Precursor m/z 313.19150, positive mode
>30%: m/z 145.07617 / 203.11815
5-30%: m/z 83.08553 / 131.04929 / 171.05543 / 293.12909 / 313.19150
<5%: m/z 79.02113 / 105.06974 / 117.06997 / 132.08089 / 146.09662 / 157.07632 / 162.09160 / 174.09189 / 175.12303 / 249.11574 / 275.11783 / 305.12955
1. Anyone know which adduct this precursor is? [M+H]+
2. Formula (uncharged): C19H24N2O2
3. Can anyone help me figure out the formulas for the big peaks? 203.11815 C12H15N2O+, 171.05543 C10H7N2O+, 145.07617 C9H9N2+, 131.04929 C9H7O+, 83.08553 C6H11+
4. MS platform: Orbitrap ID-X
5. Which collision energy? NCE 20
